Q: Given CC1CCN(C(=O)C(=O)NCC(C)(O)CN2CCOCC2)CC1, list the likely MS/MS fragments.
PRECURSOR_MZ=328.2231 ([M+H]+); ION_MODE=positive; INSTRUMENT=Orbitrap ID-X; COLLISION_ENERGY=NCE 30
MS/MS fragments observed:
LARGE (>30%): [140.107 [C8H14NO+]	100.075 [C5H10NO+]	328.223 [C16H30N3O4+]]
MEDIUM (5-30%): [126.091 [C7H12NO+]	223.144 [C12H19N2O2+]	310.212 [C16H28N3O3+]	201.123 [C9H17N2O3+]	100.112 [C6H14N+]	128.107 [C7H14NO+]	142.122 [C8H16NO+]]
SMALL (<5%): [124.050 [C5H6N3O+]	183.112 [C9H15N2O2+]]
